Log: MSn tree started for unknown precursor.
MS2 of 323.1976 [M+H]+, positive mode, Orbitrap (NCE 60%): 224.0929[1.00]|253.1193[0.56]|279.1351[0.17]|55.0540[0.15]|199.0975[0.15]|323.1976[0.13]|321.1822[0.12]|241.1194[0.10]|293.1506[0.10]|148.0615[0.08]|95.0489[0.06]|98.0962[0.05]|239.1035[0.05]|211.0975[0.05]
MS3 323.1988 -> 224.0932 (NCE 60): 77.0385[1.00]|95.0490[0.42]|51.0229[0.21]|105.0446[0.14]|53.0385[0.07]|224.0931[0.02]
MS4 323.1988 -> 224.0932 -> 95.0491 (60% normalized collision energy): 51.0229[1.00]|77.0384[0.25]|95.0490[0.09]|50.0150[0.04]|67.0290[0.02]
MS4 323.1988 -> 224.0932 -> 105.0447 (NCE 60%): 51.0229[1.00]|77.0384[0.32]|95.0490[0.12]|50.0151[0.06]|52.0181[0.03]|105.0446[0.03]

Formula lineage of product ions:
C18H23N6+ -(C6H13N)-> C12H10N5+
Formula: C18H22N6
Smiles: N1(c2nc(Nc3ccccc3)c3cnn(C)c3n2)CCC(C)CC1
Name: 1-methyl-6-(4-methylpiperidin-1-yl)-N-phenyl-1H-pyrazolo[3,4-d]pyrimidin-4-amine
